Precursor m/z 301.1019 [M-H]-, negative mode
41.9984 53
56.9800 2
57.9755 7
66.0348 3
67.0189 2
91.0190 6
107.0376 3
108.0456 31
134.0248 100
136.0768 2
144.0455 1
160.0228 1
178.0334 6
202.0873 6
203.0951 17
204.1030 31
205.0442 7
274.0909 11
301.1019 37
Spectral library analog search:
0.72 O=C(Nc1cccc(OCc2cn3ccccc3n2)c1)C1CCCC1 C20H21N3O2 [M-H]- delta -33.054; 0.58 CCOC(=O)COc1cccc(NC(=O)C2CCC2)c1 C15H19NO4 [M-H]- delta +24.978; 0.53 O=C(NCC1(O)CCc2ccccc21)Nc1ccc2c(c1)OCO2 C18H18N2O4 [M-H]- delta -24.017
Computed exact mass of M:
302.1089
Molecular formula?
C16H18N2O2S
Do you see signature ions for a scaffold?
41.9984 = cyanate
Structure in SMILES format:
c1(NC(=O)C2CCCC2)cccc(OCc2cscn2)c1
MS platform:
Orbitrap ID-X, MSn scans merged into one pseudo-MS2
Energy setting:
stepped or merged NCE 20/30/40/60
